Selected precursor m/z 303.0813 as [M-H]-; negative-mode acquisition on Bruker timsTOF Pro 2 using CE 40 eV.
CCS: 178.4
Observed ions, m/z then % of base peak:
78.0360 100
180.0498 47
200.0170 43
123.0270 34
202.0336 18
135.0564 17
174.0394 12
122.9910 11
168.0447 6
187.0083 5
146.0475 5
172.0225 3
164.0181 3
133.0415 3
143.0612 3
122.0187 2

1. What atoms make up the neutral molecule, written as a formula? C15H16N2O3S
2. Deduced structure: CC(Cc1ccsc1)N(C)C(=O)c1ccc(C(=O)O)nc1
